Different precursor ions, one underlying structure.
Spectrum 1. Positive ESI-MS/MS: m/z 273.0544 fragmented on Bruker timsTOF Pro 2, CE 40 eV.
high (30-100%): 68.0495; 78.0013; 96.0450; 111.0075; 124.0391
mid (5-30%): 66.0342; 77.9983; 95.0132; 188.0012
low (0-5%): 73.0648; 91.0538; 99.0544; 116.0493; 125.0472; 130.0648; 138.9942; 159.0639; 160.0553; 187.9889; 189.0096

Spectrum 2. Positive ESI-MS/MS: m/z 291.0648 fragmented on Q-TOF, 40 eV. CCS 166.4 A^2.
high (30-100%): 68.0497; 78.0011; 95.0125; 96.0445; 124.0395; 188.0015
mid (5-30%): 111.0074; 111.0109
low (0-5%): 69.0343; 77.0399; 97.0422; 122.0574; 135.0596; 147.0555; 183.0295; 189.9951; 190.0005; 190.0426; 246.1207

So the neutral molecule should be 290.0577 from 273.0544 as [M+H-H2O]+, 290.0575 from 291.0648 as [M+H]+.
Q: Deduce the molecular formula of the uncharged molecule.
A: C10H14N2O6S
Q: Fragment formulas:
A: from the [M+H-H2O]+ precursor, 124.0391 C6H6NO2+, 111.0075 C5H3O3+, 96.0450 C5H6NO+, 78.0013 CH4NOS+, 68.0495 C4H6N+
Q: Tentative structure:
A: o1c(C(=O)NCCCC(=O)O)ccc1S(=O)(=O)NC
